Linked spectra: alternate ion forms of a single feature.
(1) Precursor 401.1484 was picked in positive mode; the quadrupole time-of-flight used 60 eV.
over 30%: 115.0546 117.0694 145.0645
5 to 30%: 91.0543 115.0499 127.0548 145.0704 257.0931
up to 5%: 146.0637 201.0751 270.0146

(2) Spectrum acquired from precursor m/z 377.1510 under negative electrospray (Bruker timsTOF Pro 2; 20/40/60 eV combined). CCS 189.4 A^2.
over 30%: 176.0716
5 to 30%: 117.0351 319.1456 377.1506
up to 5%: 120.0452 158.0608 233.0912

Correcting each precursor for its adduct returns 378.1592 from 401.1484 as [M+Na]+; 378.1583 from 377.1510 as [M-H]-.
- Molecular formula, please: C22H22N2O4
- Which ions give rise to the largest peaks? from the [M-H]- precursor, 319.1456 C20H19N2O2-, 176.0716 C10H10NO2-, 117.0351 C8H5O-
- Proposed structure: N(C(=O)COc1cccc(N2CCCC2=O)c1)C(C)c1cc2ccccc2o1
